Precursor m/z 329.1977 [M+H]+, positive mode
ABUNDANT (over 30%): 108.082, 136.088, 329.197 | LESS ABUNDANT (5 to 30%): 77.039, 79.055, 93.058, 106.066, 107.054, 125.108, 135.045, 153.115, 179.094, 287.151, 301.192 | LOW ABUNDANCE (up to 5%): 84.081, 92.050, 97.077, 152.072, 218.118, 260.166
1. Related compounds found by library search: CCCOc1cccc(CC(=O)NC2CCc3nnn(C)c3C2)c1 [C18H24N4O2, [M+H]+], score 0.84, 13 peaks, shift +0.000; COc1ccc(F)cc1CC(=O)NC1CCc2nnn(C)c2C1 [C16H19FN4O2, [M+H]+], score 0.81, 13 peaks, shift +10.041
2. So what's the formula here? C18H24N4O2
3. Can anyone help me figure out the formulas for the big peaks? 136.088 C7H10N3+, 108.082 C7H10N+, 93.058 C6H7N+
4. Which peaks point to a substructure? 77.039 = phenyl
5. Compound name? N-(1-methyl-4,5,6,7-tetrahydro-1H-1,2,3-benzotriazol-6-yl)-2-[2-(propan-2-yloxy)phenyl]acetamide
6. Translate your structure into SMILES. CC(C)Oc1ccccc1CC(=O)NC1CCc2nnn(C)c2C1
7. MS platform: Bruker timsTOF Pro 2
8. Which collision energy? 20/40/60 eV combined
9. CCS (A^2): 173.5
